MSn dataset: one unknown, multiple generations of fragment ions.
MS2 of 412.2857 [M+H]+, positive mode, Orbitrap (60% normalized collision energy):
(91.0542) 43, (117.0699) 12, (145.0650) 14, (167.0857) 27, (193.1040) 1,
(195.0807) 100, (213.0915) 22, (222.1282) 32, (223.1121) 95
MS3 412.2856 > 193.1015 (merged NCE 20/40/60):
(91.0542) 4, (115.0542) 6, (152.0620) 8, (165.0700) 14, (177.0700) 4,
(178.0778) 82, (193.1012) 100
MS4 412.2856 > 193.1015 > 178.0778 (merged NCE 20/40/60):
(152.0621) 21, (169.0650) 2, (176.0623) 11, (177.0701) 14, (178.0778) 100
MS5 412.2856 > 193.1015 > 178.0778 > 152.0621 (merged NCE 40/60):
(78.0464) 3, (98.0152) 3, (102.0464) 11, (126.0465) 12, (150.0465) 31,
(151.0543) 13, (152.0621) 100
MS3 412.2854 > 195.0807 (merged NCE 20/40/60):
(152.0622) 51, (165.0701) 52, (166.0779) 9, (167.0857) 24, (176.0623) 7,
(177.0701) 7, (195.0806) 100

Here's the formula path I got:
C26H38NO3+ -(C11H25NO3)-> C15H13+ -(CH3)-> C14H10+ -(C2H2)-> C12H8+
C26H38NO3+ -(C12H27NO2)-> C14H11O+
Determine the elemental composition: C26H37NO3. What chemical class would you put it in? Benzenoids > Benzene and substituted derivatives > Diphenylmethanes. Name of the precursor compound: Fesoterodine. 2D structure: CC(C)C(=O)Oc1ccc(CO)cc1C(CCN(C(C)C)C(C)C)c1ccccc1.
